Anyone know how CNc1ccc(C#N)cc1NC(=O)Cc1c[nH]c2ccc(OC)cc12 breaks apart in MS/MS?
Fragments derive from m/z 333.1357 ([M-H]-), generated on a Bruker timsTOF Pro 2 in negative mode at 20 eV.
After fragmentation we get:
No.,m/e,INTENSITY,label
1,131.048,5,
2,146.073,100,C8H8N3-
3,156.057,9,C9H6N3-
4,158.062,14,C10H8NO-
5,172.052,10,C9H6N3O-
6,186.056,77,C11H8NO2-
7,300.103,4,C18H12N4O-
8,315.125,12,C19H15N4O-
9,333.137,54,C19H17N4O2-
CCS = 177.7
